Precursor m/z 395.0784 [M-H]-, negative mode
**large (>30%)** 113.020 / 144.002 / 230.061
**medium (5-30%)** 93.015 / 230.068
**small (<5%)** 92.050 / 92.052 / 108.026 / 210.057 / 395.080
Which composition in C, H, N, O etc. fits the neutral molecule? C19H16ClF3N2O2. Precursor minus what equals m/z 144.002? C13H11F2NO2. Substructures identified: amide; benzene ring; piperidine; aryl fluoride; aryl chloride. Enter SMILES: O=C(Nc1ccc(F)cc1Cl)C1CCN(C(=O)c2ccc(F)cc2F)CC1. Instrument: Bruker timsTOF Pro 2. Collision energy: 40 eV. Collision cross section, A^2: 190.5.
